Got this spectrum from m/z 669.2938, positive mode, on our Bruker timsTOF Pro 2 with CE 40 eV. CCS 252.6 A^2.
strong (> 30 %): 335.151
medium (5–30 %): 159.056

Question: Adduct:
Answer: [2M+H]+
Question: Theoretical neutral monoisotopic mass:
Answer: 334.1430
Question: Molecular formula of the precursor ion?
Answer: C38H37N8O4+
Question: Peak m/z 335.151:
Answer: C19H19N4O2+
Question: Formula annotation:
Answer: C19H18N4O2
Question: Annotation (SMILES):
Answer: Cn1cnc2cc(C(=O)N3CCN(c4ccccc4)C(=O)C3)ccc21
